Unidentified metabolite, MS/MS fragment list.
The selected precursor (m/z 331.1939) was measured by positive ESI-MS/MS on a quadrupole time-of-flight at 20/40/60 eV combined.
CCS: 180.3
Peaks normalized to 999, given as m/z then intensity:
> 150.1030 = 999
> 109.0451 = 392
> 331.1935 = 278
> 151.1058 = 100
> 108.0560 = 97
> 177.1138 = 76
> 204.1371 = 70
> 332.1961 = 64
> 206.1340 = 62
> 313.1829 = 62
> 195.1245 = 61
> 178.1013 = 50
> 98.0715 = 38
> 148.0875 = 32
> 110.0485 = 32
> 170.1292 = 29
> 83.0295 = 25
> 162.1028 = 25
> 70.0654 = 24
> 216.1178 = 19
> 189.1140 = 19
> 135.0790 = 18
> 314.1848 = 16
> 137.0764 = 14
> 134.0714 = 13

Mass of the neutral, [M+H]+ basis: 331.1939 - 1.0073 = 330.1866 Da
Accurate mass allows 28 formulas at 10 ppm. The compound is C18H23FN4O (+3.1 ppm, 9 rings plus double bonds).
MS2 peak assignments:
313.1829 C18H22FN4+, loss of water (H2O)
206.1340 C13H17FN+, loss of C5H7N3O
204.1371 C13H18NO+, loss of C5H6FN3
195.1245 C9H15N4O+, loss of C9H9F
178.1013 C11H13FN+, loss of C7H11N3O
177.1138 C9H13N4+, loss of C9H11FO
150.1030 C8H12N3+, loss of C10H12FNO
109.0451 C7H6F+, loss of C11H18N4O; fluorobenzyl
108.0560 C5H6N3+, loss of C13H18FNO
Which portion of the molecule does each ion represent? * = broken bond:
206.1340 *CCCC(*)NC(C)Cc1ccccc1F
195.1245 *NC1CCCN(c2ccn(C)n2)C1=O
178.1013 *CC(*)NC(C)Cc1ccccc1F
109.0451 *Cc1ccccc1F
Record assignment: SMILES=CC(Cc1ccccc1F)NC1CCCN(c2ccn(C)n2)C1=O; formula=C18H23FN4O
WARNING: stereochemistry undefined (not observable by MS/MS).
